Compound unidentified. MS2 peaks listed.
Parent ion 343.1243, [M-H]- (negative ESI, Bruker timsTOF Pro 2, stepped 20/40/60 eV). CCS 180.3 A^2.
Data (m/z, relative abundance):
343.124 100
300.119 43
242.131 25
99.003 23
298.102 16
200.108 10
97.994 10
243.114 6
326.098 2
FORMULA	C17H20N4O2S
NAME	1-[carbamoyl(phenyl)methyl]-N-(1,3-thiazol-2-yl)piperidine-3-carboxamide
SMILES	C1CCN(C(C(N)=O)c2ccccc2)CC1C(=O)Nc1nccs1
